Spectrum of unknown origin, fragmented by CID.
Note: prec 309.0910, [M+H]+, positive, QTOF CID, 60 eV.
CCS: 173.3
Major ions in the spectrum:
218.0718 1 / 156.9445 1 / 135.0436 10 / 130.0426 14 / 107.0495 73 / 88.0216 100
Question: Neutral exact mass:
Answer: 308.0831
Question: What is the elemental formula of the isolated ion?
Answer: C14H17N2O4S+
Question: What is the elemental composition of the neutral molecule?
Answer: C14H16N2O4S
Question: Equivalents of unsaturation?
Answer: 8
Question: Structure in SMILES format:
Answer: CC(=O)N1CSCC1C(=O)NCc1ccc(C(=O)O)cc1
